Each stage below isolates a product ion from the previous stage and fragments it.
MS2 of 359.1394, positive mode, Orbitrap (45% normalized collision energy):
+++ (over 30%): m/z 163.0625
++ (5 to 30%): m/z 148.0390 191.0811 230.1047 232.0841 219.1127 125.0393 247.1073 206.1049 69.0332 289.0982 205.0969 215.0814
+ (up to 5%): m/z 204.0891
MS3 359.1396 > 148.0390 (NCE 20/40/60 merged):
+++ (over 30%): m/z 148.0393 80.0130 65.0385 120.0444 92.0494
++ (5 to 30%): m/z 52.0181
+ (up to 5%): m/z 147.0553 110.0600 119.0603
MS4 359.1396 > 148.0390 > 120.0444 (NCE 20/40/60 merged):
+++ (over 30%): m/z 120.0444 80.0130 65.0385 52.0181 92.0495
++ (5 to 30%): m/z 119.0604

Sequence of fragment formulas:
C19H20FN2O4+ -(C11H14FNO2)-> C8H6NO2+ -(CO)-> C7H6NO+
- Give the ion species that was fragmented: [M+H]+
- Which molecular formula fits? C19H19FN2O4
- SMILES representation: COc1ccc(NC(=O)COc2ccccc2F)cc1N1CCCC1=O
